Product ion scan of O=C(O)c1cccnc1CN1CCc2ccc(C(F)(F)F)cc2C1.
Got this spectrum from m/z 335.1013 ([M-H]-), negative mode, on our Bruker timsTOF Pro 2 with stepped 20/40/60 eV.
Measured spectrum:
- +++ >30%: 92.050 [C6H6N-] 291.111 [C16H14F3N2-] 335.101 [C17H14F3N2O2-]
- ++ 5-30%: 145.028 [C7H4F3-] 159.042 [C8H6F3-] 251.099 [C16H12FN2-] 271.105 [C16H13F2N2-]
- + <5%: 151.036 [C9H5F2-] 171.043 [C9H6F3-] 178.048 [C10H6F2N-] 183.043 [C10H6F3-] 198.053 [C10H7F3N-]
Ion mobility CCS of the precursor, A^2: 190.5
